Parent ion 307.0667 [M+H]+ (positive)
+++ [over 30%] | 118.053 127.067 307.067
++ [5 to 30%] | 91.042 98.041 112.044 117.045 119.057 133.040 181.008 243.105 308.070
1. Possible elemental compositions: C8H14F4N4S2 (-0.6 ppm), C13H8F6N2 (+0.8 ppm), C11H18Cl2F2O3 (-2.2 ppm), C13H11FN4O2S (+2.4 ppm); 72 CHNOPSFCl formulas within 10 ppm
2. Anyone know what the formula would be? C13H11FN4O2S
3. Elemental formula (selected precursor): C13H12FN4O2S+
4. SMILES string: CN(c1ncccc1F)S(=O)(=O)c1c[nH]c2ncccc12
5. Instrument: Bruker timsTOF Pro 2
6. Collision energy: stepped 20/40/60 eV
7. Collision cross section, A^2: 167.3
